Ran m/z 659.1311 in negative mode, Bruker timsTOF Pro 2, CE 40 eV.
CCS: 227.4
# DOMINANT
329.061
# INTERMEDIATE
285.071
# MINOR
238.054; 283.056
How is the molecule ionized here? [2M-H]-
Mass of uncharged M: 330.0686
Which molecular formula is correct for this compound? C13H15FN2O5S
Proposed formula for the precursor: C26H29F2N4O10S2-
How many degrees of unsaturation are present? 7
Identified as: 1-[4-fluoro-3-(methylsulfamoyl)benzoyl]pyrrolidine-2-carboxylic acid
Which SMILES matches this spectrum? O=S(=O)(NC)c1cc(C(=O)N2CCCC2C(=O)O)ccc1F
